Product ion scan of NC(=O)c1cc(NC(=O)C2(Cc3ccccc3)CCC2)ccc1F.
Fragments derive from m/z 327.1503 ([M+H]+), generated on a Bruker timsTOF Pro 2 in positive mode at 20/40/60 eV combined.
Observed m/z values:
- Tall (above 30% of base peak): 91.054 [C7H7+] 310.124 [C19H17FNO2+] 327.151 [C19H20FN2O2+]
- Medium (5-30%): 112.056 [C6H7FN+] 115.055 [C9H7+] 117.070 [C9H9+] 129.070 [C10H9+] 145.102 [C11H13+] 155.062 [C7H8FN2O+] 191.072 282.093 [C17H13FNO2+]
- Short (below 5%): 309.140 [C19H18FN2O+]
Ion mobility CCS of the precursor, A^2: 176.1
